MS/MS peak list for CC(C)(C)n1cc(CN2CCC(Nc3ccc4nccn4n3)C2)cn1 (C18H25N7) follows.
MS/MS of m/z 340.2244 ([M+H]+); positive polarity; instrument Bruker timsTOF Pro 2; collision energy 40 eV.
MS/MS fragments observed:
Mz 81.0453 Int 999 | Mz 137.1083 Int 111 | Mz 204.1252 Int 75
CCS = 184.3
